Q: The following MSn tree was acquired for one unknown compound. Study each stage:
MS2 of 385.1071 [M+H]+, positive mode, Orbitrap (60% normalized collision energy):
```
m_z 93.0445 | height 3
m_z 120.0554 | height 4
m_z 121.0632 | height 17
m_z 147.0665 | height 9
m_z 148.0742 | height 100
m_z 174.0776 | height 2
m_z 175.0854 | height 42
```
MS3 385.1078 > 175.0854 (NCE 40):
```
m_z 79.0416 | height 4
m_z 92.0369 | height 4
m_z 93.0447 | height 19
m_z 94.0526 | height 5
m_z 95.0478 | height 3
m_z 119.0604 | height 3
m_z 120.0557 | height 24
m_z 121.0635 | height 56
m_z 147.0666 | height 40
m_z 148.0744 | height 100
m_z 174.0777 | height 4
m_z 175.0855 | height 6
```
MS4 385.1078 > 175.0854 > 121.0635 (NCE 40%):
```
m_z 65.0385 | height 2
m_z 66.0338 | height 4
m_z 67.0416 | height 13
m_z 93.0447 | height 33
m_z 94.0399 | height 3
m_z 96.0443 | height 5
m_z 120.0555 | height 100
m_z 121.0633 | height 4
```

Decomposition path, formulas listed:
C17H17N6O3S+ -(C9H8NO3S)-> C8H9N5+ -(C2H2N2)-> C6H7N3+
FORMULA: C17H16N6O3S
SMILES: Cn1cnnc1-c1cncc(NS(=O)(=O)c2ccc3c(c2)CCC(=O)N3)c1
